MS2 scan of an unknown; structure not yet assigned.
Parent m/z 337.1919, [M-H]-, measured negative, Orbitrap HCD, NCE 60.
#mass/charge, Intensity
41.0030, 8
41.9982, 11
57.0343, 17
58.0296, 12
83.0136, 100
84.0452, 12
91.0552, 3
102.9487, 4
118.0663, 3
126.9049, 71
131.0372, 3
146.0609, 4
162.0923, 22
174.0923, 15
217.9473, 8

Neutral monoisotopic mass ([M-H]-): 337.1919 + 1.0073 = 338.1992 Da
5 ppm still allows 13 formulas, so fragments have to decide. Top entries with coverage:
C11H24F2N8O2 +0.4 ppm, 57%
C21H26N2O2 -0.7 ppm, 72%
C12H28FN6O2P -1.1 ppm, 62%
C13H30N4O4S +1.2 ppm, 55%
C18H27FN2O3 -4.1 ppm, 72%
Candidate C21H26N2O2 preferred (-0.7 ppm, RDBE 10); candidates such as C18H27FN2O3 achieve the same coverage only with more heteroatom kinds.
Explained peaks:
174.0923 C11H12NO-, loss of C10H13NO
162.0923 C10H12NO-, loss of C11H13NO
84.0452 C4H6NO-, loss of C17H19NO
58.0296 C2H4NO-, loss of C19H21NO
57.0343 C3H5O-, loss of C18H20N2O
We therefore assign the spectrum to C(=O)(CCCC(=O)NC(C)c1ccccc1)NC(C)c1ccccc1, a compound of formula C21H26N2O2.
